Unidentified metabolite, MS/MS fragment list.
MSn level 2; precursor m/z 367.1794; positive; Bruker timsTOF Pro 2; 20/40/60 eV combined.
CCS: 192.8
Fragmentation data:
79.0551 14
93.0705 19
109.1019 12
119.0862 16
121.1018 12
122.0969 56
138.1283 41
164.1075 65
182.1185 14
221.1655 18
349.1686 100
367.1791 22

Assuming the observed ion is [M+H]+, M is 367.1794 - 1.0073 = 366.1721 Da.
Candidates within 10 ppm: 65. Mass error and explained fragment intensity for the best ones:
C14H24F2N4O5 +1.8 ppm, 100%
C19H27ClN2O3 +3.0 ppm, 100%
C18H27N2O4P +3.5 ppm, 100%
C17H23FN4O4 +4.9 ppm, 100%
C13H22N10OS +6.1 ppm, 100%
Fragments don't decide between C19H27ClN2O3 and C14H24F2N4O5 here. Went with C19H27ClN2O3 (+3.0 ppm, RDBE 7).
Product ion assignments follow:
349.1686 C19H26ClN2O2+, loss of water (H2O)
164.1075 C10H14NO+, loss of C9H14ClNO2
138.1283 C9H16N+, loss of C10H12ClNO3
122.0969 C8H12N+, loss of C11H16ClNO3
93.0705 C7H9+, loss of C12H19ClN2O3
The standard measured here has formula C19H27ClN2O3 and structure CC(CNC(=O)N1CCC2(O)CCCCC2C1)Oc1ccc(Cl)cc1.
